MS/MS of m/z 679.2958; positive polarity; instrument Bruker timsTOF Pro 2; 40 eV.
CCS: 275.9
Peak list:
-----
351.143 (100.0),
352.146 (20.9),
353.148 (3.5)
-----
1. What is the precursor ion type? [2M+Na]+
2. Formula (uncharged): C17H20N4O3
3. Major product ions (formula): 351.143 C17H20N4NaO3+
